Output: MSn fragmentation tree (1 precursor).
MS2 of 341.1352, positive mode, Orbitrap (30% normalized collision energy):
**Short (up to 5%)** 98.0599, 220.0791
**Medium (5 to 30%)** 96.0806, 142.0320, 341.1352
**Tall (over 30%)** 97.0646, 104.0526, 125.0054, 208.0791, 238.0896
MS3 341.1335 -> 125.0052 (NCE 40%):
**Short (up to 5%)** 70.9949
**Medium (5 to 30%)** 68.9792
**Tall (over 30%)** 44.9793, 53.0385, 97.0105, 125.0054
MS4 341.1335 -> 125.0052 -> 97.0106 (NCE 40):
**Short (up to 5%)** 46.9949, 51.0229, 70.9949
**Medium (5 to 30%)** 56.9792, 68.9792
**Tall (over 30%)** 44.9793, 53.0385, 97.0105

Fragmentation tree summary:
C16H25N2O2S2+ -(C10H20N2OS)-> C6H5OS+ -(CO)-> C5H5S+
1. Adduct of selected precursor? [M+H]+
2. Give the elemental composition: C16H24N2O2S2
3. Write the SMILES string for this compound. Cc1csc(C(=O)NCC2(N3CCSCC3)CCOCC2)c1
